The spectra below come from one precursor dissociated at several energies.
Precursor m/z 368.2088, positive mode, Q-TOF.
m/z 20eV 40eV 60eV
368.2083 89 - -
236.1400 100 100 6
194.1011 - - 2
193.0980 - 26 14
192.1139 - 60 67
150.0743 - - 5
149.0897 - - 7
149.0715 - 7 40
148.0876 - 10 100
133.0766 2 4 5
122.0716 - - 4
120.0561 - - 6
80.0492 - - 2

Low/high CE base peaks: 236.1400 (C12H18N3O2+) / 148.0876 (C8H10N3+).
Adduct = [M+H]+
Fragments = 236.1400 C12H18N3O2+, 193.0980 C10H13N2O2+, 192.1139 C10H14N3O+, 149.0715 C8H9N2O+, 148.0876 C8H10N3+
Formula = C20H25N5O2
Smiles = Cc1nc2ccccc2n1CCNC(=O)c1nn(C)c2c1CC(C)OC2C
